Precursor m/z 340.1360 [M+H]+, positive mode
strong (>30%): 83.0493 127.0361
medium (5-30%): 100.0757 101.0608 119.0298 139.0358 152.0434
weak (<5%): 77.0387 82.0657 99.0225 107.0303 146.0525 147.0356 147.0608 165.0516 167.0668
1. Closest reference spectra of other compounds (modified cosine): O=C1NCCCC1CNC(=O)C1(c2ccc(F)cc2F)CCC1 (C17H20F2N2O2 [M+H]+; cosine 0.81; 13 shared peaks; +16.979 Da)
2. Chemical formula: C17H19F2NO4
3. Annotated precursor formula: C17H20F2NO4+
4. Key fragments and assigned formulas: 152.0434 C9H6F2+; 139.0358 C8H5F2+; 127.0361 C7H5F2+; 101.0608 C5H9O2+; 83.0493 C5H7O+
5. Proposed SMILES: CC1CC(C(=O)NC2(c3ccc(F)cc3F)CCC2)OC1C(=O)O
6. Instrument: Bruker timsTOF Pro 2
7. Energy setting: 60 eV
8. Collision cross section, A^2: 174.6
